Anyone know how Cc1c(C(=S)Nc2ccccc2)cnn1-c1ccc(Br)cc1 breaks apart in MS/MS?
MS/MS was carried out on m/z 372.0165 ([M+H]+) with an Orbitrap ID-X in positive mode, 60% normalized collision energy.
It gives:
+++ 30-100%: m/z 136.0217 [C7H6NS+] / 182.9555 / 195.9758 / 200.0406 [C11H8N2S+]
++ 5-30%: m/z 95.0492 / 109.0107 / 156.0683 [C10H8N2+] / 158.0840 [C10H10N2+] / 172.9600 / 173.0297 / 237.0024 [C10H10BrN2+] / 278.9589 [C11H8BrN2S+]
